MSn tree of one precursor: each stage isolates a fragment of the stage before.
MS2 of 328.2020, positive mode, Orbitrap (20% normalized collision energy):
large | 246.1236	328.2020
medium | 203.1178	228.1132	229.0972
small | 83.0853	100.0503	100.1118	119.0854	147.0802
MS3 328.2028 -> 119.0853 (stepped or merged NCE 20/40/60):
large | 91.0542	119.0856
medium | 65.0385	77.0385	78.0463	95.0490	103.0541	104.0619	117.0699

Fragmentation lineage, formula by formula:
C19H26N3O2+ -(C10H15N3O2)-> C9H11+
{"adduct": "[M+H]+", "formula": "C19H25N3O2", "smiles": "Cc1cccc(CCc2nc(CC(=O)NC3CCCCC3)no2)c1"}
